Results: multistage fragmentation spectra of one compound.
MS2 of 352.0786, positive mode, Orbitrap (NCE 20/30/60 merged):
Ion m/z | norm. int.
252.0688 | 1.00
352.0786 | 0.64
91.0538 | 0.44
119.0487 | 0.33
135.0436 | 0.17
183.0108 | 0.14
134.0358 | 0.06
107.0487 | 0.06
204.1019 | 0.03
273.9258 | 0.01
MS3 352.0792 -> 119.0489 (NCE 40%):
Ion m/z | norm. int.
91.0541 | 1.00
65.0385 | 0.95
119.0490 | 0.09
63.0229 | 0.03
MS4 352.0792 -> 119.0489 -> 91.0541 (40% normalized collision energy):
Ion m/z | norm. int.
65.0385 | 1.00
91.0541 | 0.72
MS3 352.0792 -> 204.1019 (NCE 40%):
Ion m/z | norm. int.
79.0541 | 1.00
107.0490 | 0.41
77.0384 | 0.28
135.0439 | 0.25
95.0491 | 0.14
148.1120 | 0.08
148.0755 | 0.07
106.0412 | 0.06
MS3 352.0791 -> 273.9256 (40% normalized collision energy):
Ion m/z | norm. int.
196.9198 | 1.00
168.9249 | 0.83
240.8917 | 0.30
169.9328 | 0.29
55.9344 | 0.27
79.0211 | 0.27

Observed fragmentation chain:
C15H18N3O3S2+ -(C7H11N3O2S2)-> C8H7O+ -(CO)-> C7H7+
Precursor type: [M+H]+
Anyone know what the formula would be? C15H17N3O3S2
SMILES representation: c1(NC(=O)c2ccc(C)c(S(=O)(=O)N3CCCC3)c2)nccs1
